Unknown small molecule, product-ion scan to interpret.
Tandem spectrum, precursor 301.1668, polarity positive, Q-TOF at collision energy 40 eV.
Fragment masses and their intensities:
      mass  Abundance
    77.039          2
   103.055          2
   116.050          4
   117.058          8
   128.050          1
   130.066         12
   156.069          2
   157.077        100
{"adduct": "[M+H]+", "formula": "C16H20N4O2", "rdbe": "9", "smiles": "CC1OCCN(Cc2ccn(-c3ccccc3)n2)C1C(N)=O", "name": "(2R,3S)-2-methyl-4-[(1-phenyl-1H-pyrazol-3-yl)methyl]morpholine-3-carboxamide"}
